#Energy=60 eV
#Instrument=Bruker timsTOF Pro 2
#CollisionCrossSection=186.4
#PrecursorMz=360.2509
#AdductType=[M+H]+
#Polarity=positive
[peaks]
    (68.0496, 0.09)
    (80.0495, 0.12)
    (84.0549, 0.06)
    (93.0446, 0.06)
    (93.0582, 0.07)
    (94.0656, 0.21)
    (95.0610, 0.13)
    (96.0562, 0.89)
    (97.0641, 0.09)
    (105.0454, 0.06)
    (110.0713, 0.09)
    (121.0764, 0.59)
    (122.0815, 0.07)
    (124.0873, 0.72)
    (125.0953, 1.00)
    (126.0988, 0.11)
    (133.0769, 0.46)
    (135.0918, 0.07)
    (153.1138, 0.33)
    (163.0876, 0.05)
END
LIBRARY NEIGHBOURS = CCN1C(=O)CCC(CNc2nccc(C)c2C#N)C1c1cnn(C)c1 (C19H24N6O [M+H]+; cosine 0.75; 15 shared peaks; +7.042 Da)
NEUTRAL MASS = 359.2434
FORMULA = C18H29N7O
SMILES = CCN1C(=O)CCC(CNCc2c(C)nnn2CC)C1c1cnn(C)c1
